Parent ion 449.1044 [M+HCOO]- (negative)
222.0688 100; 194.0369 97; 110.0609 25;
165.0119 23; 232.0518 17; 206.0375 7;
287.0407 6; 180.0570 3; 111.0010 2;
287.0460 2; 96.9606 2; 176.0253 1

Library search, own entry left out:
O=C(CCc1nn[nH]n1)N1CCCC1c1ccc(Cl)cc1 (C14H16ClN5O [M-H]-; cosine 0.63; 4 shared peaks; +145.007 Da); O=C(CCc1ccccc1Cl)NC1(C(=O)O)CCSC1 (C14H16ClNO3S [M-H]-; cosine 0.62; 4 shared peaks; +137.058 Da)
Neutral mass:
404.1058
Possible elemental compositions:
C21H22Cl2N2O2 (+0.9 ppm), C13H19ClFN8O2P (+5.2 ppm), C20H21O7P (+9.2 ppm); 202 CHNOPSFCl formulas within 10 ppm
Which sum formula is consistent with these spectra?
C21H22Cl2N2O2
Peak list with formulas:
222.0688 C12H13ClNO-; 206.0375 C11H9ClNO-; 194.0369 C10H9ClNO-; 180.0570 C10H11ClN-; 165.0119 C9H6ClO-; 110.0609 C6H8NO-
Inferred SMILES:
C1CCN(C(=O)CC(NC(C)=O)c2ccc(Cl)cc2)C1c1ccc(Cl)cc1
Putative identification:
N-[1-(4-chlorophenyl)-3-[2-(4-chlorophenyl)pyrrolidin-1-yl]-3-oxopropyl]acetamide
Instrument:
Bruker timsTOF Pro 2
Which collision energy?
40 eV
CCS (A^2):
204.7
